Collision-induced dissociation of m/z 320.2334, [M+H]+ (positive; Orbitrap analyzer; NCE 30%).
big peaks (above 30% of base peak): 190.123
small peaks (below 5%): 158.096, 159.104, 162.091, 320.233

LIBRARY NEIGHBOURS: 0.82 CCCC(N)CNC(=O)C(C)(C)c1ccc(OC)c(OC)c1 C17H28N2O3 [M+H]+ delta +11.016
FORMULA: C18H29N3O2
RDBE: 6
SMILES: COc1c(N)ccc2c1CCCC(N1CCN(CCO)CC1)C2
